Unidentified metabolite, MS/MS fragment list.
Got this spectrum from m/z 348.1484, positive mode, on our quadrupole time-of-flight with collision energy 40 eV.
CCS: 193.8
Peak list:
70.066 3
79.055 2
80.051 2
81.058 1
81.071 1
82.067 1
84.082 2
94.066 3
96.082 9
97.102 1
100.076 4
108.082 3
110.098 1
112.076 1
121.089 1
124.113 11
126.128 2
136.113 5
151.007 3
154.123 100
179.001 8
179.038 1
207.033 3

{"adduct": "[M+H]+", "neutral_mass": "347.1401", "precursor_ion": "C18H23ClN3O2+", "fragments": "179.001 C8H4ClN2O+, 154.123 C9H16NO+, 136.113 C9H14N+, 124.113 C8H14N+, 96.082 C6H10N+", "diagnostic_ions": "100.076 = methylene-morpholinium", "formula": "C18H22ClN3O2", "rdbe": "9", "groups": "amide; tertiary amine; nitrile; benzene ring; morpholine; aryl chloride", "smiles": "c1(C#N)ccc(NC(=O)CCN2CC(C)OC(C3CC3)C2)cc1Cl"}
